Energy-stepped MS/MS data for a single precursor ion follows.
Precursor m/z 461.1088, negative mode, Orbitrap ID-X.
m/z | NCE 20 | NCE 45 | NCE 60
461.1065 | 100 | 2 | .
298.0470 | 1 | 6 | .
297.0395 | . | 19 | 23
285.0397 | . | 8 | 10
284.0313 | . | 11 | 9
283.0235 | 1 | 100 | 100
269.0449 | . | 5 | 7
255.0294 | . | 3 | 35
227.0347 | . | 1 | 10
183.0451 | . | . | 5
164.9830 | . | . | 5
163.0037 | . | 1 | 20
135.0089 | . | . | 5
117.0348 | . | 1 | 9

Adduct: [M-H]-
Formula: C22H22O11
Class: Flavonoids / Flavonoid glycosides
Smiles: COc1c(OC2OC(CO)C(O)C(O)C2O)cc2oc(-c3ccc(O)cc3)cc(=O)c2c1O
Name: Homoplantaginin
Reported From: Salvia rosmarinus, Scutellaria albida, Salvia officinalis, Eriocaulon buergerianum and others
